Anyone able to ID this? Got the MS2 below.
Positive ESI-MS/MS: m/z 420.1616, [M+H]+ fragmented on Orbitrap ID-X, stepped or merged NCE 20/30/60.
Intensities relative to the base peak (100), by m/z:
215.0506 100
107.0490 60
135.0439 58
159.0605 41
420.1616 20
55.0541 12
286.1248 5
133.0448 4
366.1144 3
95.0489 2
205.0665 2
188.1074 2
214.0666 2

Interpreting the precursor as [M+H]+ gives M = 420.1616 - 1.0073, i.e. 419.1543 Da.
71 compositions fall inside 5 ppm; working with C25H22FNO4 (+2.5 ppm; RDBE 15).
Proposed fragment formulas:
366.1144 C21H17FNO4+, loss of C4H6
286.1248 C17H17FNO2+, loss of C8H6O2
215.0506 C13H8FO2+, loss of C12H15NO2
159.0605 C11H8F+, loss of C14H15NO4
135.0439 C8H7O2+, loss of C17H16FNO2
107.0490 C7H7O+, loss of C18H16FNO3
55.0541 C4H7+, loss of C21H16FNO4
Substructures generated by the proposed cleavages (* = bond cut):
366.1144 *N(Cc1ccc(C(=O)O)cc1)C(=O)c1ccc(Oc2ccccc2F)cc1
286.1248 *N(CC1CC1)C(=O)c1ccc(Oc2ccccc2F)cc1
215.0506 *C(=O)c1ccc(Oc2ccccc2F)cc1
135.0439 *Cc1ccc(C(=O)O)cc1
Spectrum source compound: O=C(O)c1ccc(CN(CC2CC2)C(=O)c2ccc(Oc3ccccc3F)cc2)cc1, C25H22FNO4.
